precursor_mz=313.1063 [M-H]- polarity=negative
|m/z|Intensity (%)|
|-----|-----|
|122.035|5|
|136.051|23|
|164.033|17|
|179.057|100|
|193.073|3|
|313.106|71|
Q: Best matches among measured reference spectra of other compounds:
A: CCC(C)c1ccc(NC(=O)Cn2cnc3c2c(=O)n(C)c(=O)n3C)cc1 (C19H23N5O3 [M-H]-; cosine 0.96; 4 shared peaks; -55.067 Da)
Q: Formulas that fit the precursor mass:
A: C22H18S (+2.1 ppm), C14H19F5S (+2.6 ppm), C14H14N6O3 (+2.7 ppm); 24 CHNOPSFCl formulas within 5 ppm
Q: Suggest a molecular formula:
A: C14H14N6O3
Q: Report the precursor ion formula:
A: C14H13N6O3-
Q: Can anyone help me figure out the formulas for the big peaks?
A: 193.073 C8H9N4O2-, 179.057 C7H7N4O2-, 164.033 C6H4N4O2-
Q: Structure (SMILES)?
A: Cn1c(=O)c2c(ncn2CC(=O)Nc2ccncc2)n(C)c1=O
Q: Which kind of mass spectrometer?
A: Orbitrap ID-X
Q: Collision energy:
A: NCE 20/30/45/60 merged
